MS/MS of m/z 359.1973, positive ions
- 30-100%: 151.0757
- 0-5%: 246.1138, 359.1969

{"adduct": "[M+H]+", "formula": "C20H26N2O4", "smiles": "COc1ccc(CN2CC(OC)CC2COc2cccnc2)cc1OC", "instrument": "Bruker timsTOF Pro 2", "collision_energy": "20 eV", "ccs": "186.3"}
